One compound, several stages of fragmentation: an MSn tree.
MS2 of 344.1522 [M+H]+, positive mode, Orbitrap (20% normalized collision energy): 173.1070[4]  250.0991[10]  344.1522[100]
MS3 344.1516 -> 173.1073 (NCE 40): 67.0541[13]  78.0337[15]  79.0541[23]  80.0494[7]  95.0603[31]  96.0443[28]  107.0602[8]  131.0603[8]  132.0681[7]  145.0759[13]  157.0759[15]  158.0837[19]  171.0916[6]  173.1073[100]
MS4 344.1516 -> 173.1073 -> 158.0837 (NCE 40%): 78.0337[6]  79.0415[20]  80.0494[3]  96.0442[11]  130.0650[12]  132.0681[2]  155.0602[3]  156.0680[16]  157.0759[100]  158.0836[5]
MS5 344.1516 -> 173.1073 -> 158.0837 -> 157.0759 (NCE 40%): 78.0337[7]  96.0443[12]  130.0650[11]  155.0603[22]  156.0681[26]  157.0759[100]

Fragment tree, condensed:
C19H23ClN3O+ -(C8H10ClNO)-> C11H13N2+ -(CH3)-> C10H10N2+ -(H)-> C10H9N2+
FORMULA: C19H22ClN3O
SMILES: COc1cccc(CN2CCC3CN(c4ccccn4)CC32)c1Cl
